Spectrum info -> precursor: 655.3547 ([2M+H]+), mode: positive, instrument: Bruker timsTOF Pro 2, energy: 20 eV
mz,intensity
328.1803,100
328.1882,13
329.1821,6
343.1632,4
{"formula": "C19H22FN3O"}
